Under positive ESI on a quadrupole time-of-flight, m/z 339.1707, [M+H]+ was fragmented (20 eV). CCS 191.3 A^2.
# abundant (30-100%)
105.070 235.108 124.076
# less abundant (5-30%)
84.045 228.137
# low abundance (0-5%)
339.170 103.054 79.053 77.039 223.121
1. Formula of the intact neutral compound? C20H22N2O3
2. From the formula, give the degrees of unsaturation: 11
3. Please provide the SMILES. c1ccccc1C(C)Oc1ccc(NC(=O)C2CCC(=O)N2)c(C)c1
